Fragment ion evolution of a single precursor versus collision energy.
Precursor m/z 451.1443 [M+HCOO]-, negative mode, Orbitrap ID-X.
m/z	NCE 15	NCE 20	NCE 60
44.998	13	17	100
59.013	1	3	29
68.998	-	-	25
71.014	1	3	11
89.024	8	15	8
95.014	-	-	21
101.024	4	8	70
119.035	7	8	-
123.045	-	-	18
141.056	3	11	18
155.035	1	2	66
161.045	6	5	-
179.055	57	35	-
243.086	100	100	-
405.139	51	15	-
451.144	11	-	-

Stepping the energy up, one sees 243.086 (C11H15O6-) lose its lead to 44.998 (CHO2-).
{"fragments": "405.139 C17H25O11-; 243.086 C11H15O6-; 179.055 C6H11O6-; 155.035 C7H7O4-; 141.056 C7H9O3-; 123.045 C7H7O2-; 101.024 C4H5O3-; 95.014 C5H3O2-", "formula": "C17H26O11", "name": "Morroniside", "smiles": "O1C(CO)C(O)C(O)C(O)C1OC1OC=C(C(=O)OC)C2CC(O)OC(C)C12"}
